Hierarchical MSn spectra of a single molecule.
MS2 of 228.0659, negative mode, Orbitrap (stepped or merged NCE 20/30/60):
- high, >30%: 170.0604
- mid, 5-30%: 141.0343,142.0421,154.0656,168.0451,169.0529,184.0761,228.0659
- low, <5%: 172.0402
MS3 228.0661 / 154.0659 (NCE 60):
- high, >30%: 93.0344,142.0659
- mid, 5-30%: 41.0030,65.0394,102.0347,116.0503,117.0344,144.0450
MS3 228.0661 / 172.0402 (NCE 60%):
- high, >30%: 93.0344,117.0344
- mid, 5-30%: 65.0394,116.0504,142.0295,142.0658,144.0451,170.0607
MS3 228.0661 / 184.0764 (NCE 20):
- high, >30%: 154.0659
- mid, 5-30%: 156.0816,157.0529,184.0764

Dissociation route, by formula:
C13H10NO3-, minus C2H2O3 gives C11H8N-
C13H10NO3-, minus C3H4O gives C10H6NO2-
C13H10NO3-, minus CO2 gives C12H10NO-
Q: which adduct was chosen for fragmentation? [M-H]-. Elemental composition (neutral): C13H11NO3. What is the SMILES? n1cc(C(=O)O)cc(-c2ccc(OC)cc2)c1.
